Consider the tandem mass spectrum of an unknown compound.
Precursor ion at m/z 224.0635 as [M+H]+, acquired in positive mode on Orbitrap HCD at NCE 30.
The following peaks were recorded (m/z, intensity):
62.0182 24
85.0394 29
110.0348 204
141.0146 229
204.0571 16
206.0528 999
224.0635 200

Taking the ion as [M+H]+, the neutral mass is 224.0635 - 1.0073 = 223.0562 Da.
4 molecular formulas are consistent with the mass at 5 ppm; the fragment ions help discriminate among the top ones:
C5H13N5OS2 +0.3 ppm, 85%
C12H11ClFN -0.8 ppm, 1%
C10H7F2N3O +2.3 ppm, 98%
C7H8F3N3O2 -2.9 ppm, 16%
m/z 204.0571 cannot arise from C5H13N5OS2, but from C10H7F2N3O it is readily C10H7FN3O+.
C10H7F2N3O is favoured by the fragmentation data (+2.3 ppm; RDBE 8).
Annotated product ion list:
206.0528 C10H6F2N3+, loss of water (H2O)
141.0146 C7H3F2O+, loss of C3H5N3
110.0348 C4H4N3O+, loss of C6H4F2
Best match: CRAC intermediate 1 (C10H7F2N3O), SMILES O=C(Nc1ccn[nH]1)c1c(F)cccc1F
